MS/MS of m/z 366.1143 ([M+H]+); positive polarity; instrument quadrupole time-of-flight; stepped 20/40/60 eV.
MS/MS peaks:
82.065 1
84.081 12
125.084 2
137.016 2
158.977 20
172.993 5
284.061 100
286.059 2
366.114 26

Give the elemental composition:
C18H21Cl2N3O
Write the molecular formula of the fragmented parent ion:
C18H22Cl2N3O+
Which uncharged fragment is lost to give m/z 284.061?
C4H6N2
RDBE:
9
Suggested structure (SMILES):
Cc1nccn1CC1CCCN1C(=O)CCc1ccc(Cl)cc1Cl
What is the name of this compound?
3-(2,4-dichlorophenyl)-1-{2-[(2-methyl-1H-imidazol-1-yl)methyl]pyrrolidin-1-yl}propan-1-one
